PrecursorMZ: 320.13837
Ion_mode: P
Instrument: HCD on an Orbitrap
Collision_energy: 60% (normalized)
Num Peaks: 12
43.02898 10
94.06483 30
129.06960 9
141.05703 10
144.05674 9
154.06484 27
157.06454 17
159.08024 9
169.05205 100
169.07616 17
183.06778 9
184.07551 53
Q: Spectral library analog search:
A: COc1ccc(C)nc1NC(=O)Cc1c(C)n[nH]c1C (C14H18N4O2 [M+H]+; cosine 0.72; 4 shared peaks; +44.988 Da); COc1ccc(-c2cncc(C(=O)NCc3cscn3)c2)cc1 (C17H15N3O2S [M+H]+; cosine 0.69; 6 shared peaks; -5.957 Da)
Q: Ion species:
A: [M+H]+
Q: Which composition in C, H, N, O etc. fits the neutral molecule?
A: C19H17N3O2
Q: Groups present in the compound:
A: methoxy, urea, benzene ring
Q: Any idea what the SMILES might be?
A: COc1ccc2ccccc2c1C=NNC(=O)Nc1ccccc1
